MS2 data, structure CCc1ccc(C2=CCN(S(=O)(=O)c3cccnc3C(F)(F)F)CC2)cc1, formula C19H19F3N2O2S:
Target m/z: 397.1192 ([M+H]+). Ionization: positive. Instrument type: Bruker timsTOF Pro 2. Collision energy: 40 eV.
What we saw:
strong (>30%): 186.1280
medium (5-30%): 119.0859 128.0309 143.0857 147.0295 148.0371 157.0923 164.0321 219.0037 239.0099
weak (<5%): 136.0373 169.1015
CCS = 188.8
